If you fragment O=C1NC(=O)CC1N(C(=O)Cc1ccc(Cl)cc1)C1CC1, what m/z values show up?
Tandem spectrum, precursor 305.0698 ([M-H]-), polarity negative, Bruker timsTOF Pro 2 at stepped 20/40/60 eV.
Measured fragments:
major [over 30%] at m/z 153.067 [C7H9N2O2-].
moderate [5 to 30%] at m/z 98.024 [C4H4NO2-],125.035 [C5H5N2O2-],305.071 [C15H14ClN2O3-].
CCS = 171.9
